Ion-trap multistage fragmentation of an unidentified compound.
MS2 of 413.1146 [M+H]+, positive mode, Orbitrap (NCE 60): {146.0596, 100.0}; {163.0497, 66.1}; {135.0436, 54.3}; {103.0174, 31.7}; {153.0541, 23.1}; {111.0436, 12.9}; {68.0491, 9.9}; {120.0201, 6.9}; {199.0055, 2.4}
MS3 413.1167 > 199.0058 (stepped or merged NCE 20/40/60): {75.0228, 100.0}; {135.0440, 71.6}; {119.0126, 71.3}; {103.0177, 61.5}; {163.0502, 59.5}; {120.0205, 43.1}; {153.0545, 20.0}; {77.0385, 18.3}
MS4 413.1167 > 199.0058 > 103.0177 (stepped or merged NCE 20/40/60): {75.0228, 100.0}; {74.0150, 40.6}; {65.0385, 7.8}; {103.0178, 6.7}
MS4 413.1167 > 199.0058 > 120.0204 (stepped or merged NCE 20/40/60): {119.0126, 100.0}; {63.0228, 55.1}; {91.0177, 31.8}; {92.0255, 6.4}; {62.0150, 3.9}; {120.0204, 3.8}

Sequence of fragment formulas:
C21H21N2O5S+ -(C13H14N2O)-> C8H7O4S+ -(CH4O3S)-> C7H3O+
C21H21N2O5S+ -(C13H14N2O)-> C8H7O4S+ -(CH3O2S)-> C7H4O2+
Formula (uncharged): C21H20N2O5S. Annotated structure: COC(=O)c1ccc(S(=O)(=O)N2CCC(Oc3ccc4ccccc4n3)C2)cc1.
